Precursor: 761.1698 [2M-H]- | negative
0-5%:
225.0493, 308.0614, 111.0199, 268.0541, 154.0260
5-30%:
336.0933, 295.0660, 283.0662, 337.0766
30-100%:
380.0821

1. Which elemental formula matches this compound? C18H15N5O3S
2. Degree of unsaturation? 14
3. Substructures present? amide, benzene ring, thiophene, pyrazole
4. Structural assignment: O=C(NCCc1nc(=O)o[nH]1)c1cn(-c2ccccc2)nc1-c1cccs1
5. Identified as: N-[2-(5-oxo-2,5-dihydro-1,2,4-oxadiazol-3-yl)ethyl]-1-phenyl-3-(thiophen-2-yl)-1H-pyrazole-4-carboxamide
6. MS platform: Bruker timsTOF Pro 2
7. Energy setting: 60 eV
8. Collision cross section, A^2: 248.8
